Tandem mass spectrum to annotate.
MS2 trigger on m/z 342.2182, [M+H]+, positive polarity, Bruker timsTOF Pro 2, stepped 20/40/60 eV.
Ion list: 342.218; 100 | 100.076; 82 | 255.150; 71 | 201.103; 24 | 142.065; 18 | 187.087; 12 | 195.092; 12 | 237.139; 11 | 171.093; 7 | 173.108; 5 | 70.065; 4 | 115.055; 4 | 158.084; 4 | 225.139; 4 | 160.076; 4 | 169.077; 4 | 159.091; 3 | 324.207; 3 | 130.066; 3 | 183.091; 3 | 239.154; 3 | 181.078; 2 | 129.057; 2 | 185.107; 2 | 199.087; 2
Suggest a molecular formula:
C20H27N3O2
Structure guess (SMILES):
C1CC(CN2CCOCC2)CN(c2nc3ccccc3cc2CO)C1
